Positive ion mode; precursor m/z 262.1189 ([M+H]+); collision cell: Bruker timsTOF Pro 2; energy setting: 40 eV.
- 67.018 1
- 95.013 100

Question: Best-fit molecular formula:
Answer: C13H15N3O3
Question: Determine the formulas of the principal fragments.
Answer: 95.013 C5H3O2+
Question: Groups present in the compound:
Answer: amide; piperidine; furan
Question: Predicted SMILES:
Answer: Cc1noc(C2CCN(C(=O)c3ccoc3)CC2)n1
